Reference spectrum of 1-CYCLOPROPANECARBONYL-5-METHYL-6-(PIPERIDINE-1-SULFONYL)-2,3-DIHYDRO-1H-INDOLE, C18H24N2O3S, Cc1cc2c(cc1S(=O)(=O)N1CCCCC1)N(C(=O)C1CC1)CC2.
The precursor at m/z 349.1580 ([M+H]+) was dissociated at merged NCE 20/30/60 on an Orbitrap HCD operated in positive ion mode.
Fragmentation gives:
peak 349.1574 100, peak 282.0799 4, peak 228.1132 4, peak 218.1175 70, peak 201.1146 3, peak 200.1069 37, peak 133.0883 3, peak 132.0805 92, peak 117.0569 4, peak 84.0805 47, peak 69.0331 33, peak 56.0492 3
